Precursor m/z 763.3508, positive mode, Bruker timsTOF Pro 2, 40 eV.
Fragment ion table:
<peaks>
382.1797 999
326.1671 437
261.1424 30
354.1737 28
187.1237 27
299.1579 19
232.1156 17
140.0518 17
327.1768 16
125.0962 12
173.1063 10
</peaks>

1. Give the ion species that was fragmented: [2M+H]+
2. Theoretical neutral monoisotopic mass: 381.1713
3. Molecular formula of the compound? C19H20FN7O
4. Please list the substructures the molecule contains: amide; benzene ring; pyrrolidine; aryl fluoride
5. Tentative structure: O=C(NCC12CCCC1CN(c1ccc3nnnn3n1)C2)c1ccccc1F
